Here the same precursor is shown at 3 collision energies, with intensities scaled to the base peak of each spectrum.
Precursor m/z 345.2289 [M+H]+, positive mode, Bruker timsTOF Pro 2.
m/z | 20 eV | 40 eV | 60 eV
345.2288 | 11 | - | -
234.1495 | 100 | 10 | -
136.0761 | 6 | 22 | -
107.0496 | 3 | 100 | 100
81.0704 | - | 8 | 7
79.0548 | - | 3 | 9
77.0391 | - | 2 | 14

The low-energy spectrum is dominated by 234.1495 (C14H20NO2+), the high-energy spectrum by 107.0496 (C7H7O+).
- Major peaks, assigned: 234.1495 C14H20NO2+, 136.0761 C8H10NO+, 107.0496 C7H7O+, 77.0391 C6H5+
- Which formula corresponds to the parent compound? C19H28N4O2
- Elucidated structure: CCc1nnc(CN(Cc2cccc(O)c2)C2CCC(O)CC2)n1C
- Compound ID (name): 3-({[(5-ethyl-4-methyl-4H-1,2,4-triazol-3-yl)methyl][(1r,4r)-4-hydroxycyclohexyl]amino}methyl)phenol
